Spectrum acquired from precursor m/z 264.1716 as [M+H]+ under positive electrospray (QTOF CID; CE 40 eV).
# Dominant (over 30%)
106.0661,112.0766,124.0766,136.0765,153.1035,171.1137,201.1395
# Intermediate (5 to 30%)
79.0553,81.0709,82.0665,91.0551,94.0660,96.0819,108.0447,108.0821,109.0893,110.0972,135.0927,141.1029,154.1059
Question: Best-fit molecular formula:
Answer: C14H21N3O2
Question: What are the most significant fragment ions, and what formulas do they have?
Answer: 153.1035 C8H13N2O+; 136.0765 C8H10NO+; 112.0766 C6H10NO+
Question: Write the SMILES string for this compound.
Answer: NC(=O)CC1(O)CCCN(CCc2ccncc2)C1
